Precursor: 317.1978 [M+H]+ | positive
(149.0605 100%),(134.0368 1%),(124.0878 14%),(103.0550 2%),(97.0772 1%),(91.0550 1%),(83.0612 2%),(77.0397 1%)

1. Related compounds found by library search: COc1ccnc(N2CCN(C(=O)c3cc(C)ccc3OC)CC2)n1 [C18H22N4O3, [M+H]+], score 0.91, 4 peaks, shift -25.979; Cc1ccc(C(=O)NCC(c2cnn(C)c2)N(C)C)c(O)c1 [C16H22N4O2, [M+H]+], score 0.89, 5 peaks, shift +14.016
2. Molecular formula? C17H24N4O2
3. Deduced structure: Cn1cc(C(CNC(=O)c2ccc(CC)cc2O)N(C)C)cn1
4. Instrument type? Bruker timsTOF Pro 2
5. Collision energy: 40 eV
6. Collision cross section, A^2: 182.0
